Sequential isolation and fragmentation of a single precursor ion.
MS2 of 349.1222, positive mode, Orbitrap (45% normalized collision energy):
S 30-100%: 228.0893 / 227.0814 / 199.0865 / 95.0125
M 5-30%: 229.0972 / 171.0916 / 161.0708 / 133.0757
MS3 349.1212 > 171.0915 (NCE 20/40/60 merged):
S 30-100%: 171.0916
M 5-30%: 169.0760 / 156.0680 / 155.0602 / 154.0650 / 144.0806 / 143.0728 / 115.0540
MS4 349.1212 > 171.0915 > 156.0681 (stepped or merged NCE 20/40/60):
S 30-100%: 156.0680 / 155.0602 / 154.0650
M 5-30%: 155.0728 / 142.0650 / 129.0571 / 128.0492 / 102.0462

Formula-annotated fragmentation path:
C17H21N2O4S+ -(C6H10O4S)-> C11H11N2+ -(CH3)-> C10H8N2+
PRECURSOR_TYPE: [M+H]+
Formula: C17H20N2O4S
Predicted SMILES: CC(C)CS(=O)(=O)Nc1ccc2c(c1)N(C(=O)c1ccco1)CC2
